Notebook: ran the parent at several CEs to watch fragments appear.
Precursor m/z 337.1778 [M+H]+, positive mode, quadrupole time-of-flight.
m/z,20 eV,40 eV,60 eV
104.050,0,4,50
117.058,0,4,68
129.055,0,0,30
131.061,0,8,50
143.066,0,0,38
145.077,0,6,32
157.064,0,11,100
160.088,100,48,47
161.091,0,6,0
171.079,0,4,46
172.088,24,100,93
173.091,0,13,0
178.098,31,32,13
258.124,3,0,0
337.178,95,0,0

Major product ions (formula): 178.098 C9H12N3O+; 172.088 C10H10N3+; 160.088 C9H10N3+; 131.061 C8H7N2+
Neutral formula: C18H20N6O
Top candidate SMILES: CN(C)C(=O)c1ccnc(NCc2cn(C)nc2-c2ccncc2)c1
